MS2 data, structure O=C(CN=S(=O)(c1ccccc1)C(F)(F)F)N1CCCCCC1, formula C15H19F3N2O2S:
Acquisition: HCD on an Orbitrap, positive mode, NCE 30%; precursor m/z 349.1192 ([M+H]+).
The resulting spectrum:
strong (>30%): 98.0963 [C6H12N+] 195.0084 203.0847 [C8H15N2O2S+] 222.0195 [C8H7F3NOS+] 349.1185 [C15H20F3N2O2S+]
medium (5-30%): 100.1119 [C6H14N+] 126.0133 140.1069 [C8H14NO+]
